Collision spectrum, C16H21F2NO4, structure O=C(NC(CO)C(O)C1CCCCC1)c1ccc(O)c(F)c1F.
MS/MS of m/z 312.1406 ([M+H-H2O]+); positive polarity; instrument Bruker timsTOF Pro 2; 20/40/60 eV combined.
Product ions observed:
strong (>30%): 121.1014 [C9H13+] 157.0102 [C7H3F2O2+] 312.1414 [C16H20F2NO3+]
medium (5-30%): 77.0382 [C6H5+] 79.0543 [C6H7+] 93.0706 101.0199 [C5H3F2+] 130.0775 143.0314 [C7H5F2O+] 174.0356 [C7H6F2NO2+] 208.0535 216.0471 [C9H8F2NO3+] 265.0749 294.1308 [C16H18F2NO2+]
Ion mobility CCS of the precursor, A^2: 169.9
